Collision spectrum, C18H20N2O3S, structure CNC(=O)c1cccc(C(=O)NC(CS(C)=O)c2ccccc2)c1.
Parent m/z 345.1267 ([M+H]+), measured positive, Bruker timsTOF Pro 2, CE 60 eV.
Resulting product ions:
Dominant: 106.0653 | Intermediate: 75.0225, 77.0384, 103.0178, 103.0547, 104.0622, 134.0606, 162.0556
Ion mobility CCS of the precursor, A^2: 183.1
